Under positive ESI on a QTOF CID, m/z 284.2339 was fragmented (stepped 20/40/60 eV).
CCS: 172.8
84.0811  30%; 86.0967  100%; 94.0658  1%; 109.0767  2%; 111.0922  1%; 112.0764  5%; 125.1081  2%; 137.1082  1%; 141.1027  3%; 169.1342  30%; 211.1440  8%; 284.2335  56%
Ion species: [M+H]+. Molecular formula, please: C15H29N3O2. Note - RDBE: 3. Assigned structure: COCCN1C(C)CN(C(=O)CN(C)C2CC2)CC1C. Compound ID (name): 2-[cyclopropyl(methyl)amino]-1-[4-(2-methoxyethyl)-3,5-dimethylpiperazin-1-yl]ethan-1-one.
